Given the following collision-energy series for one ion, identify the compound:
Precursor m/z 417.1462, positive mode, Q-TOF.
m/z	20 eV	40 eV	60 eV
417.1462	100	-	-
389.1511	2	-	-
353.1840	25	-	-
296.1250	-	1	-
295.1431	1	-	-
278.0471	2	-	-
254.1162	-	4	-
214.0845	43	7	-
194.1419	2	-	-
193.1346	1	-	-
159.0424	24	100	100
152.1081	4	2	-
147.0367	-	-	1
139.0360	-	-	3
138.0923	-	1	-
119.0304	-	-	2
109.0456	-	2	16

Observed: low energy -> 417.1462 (C19H24F3N2O3S+) base peak; high energy -> 159.0424 (C8H6F3+) base peak.
Q: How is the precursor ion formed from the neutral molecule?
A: [M+H]+
Q: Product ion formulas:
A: 159.0424 C8H6F3+
Q: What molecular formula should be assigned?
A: C19H23F3N2O3S
Q: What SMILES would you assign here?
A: O=C1CCC2CN(S(=O)(=O)Cc3cccc(C(F)(F)F)c3)CCC2N1C1CC1
